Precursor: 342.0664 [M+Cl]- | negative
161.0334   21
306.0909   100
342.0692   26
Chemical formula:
C12H16F3N3OS
Precursor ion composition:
C12H16ClF3N3OS-
Key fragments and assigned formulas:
161.0334 C6H4F3N2-
Does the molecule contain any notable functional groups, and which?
urea; thioether; pyridine; trifluoromethyl
What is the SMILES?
CC(C)SCCNC(=O)Nc1cc(C(F)(F)F)ccn1
MS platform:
Orbitrap ID-X
CE:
NCE 15
